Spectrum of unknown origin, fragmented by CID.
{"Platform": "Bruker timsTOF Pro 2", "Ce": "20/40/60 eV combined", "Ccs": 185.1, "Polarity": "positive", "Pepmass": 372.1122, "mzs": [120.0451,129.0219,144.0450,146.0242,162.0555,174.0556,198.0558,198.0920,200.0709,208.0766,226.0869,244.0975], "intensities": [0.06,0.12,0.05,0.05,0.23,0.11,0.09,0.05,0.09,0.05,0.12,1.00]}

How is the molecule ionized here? [M+H]+
Top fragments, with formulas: 244.0975 C14H14NO3+; 226.0869 C14H12NO2+; 174.0556 C10H8NO2+; 162.0555 C9H8NO2+; 129.0219 C5H6ClN2+
The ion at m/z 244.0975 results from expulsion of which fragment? C5H5ClN2
MolecularFormula: C19H18ClN3O3
Rings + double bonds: 12
Structural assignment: O=C(Nc1ccc(Cl)cn1)c1ccccc1NC(=O)C1CC2CCC1O2
